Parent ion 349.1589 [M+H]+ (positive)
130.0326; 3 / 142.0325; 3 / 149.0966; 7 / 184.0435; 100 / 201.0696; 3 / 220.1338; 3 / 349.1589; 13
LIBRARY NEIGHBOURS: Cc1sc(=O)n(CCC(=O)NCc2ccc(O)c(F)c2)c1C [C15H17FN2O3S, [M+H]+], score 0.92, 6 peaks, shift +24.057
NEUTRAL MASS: 348.1508
CANDIDATE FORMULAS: C12H23F3N2O6 (+2.3 ppm), C18H24N2O3S (+2.5 ppm), C11H27ClFN4O3P (+6.6 ppm); 67 CHNOPSFCl formulas within 10 ppm
FORMULA: C18H24N2O3S
FRAGMENTS: 184.0435 C8H10NO2S+, 149.0966 C10H13O+
RDBE: 8
GROUPS: amide; piperidine; furan; thiazole
NAME: 3-{3-[2-(furan-2-yl)-4-methylpiperidin-1-yl]-3-oxopropyl}-4,5-dimethyl-2,3-dihydro-1,3-thiazol-2-one
SMILES: Cc1sc(=O)n(CCC(=O)N2CCC(C)CC2c2ccco2)c1C
INSTRUMENT: Bruker timsTOF Pro 2
COLLISION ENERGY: 20 eV
CCS: 183.5
